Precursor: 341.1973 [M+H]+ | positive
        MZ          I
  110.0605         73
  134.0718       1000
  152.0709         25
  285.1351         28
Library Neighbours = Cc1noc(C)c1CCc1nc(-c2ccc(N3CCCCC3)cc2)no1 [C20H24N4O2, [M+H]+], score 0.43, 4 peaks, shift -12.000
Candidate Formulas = C19H24N4O2 (+0.3 ppm), C11H26ClFN8O (-0.6 ppm), C18H28O6 (+4.2 ppm), C17H29N2O3P (-4.6 ppm), C12H29N4O5P (+7.3 ppm); 36 CHNOPSFCl formulas within 10 ppm
Formula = C19H24N4O2
Fragments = 134.0718 C7H8N3+, 110.0605 C6H8NO+
Rdbe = 10
Smiles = Cc1noc(C)c1CCC(=O)Nc1nc2ccccc2n1C(C)(C)C
Instrument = Bruker timsTOF Pro 2
Collision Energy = 40 eV
Ccs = 176.1
